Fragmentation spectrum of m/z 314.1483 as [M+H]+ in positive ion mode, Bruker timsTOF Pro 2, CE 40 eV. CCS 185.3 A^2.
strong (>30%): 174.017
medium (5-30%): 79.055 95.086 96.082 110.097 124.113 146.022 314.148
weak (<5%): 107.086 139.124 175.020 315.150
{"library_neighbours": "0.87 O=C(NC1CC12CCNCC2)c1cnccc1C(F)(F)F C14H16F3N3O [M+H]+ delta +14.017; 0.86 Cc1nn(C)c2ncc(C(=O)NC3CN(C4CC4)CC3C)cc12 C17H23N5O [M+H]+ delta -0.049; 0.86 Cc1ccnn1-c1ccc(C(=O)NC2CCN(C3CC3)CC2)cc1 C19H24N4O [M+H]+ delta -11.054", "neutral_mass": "313.1402", "formula": "C15H18F3N3O", "rdbe": "7", "smiles": "O=C(c1cnccc1C(F)(F)F)N1CCC2(CCCNC2)C1"}
